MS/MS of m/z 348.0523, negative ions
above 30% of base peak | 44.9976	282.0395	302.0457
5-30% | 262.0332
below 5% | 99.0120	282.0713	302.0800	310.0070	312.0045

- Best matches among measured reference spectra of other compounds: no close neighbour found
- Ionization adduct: [M+HCOO]-
- Identify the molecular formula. C13H12F3NO2S
- Which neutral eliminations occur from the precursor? CH2O2 (formic acid from the adduct) to 302.0457
- Which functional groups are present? amide; furan; thiophene; trifluoromethyl
- Identify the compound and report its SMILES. FC(F)(F)CCC(=O)NCc1cc(-c2ccco2)cs1
- Instrument: Orbitrap ID-X
- Which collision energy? NCE 15
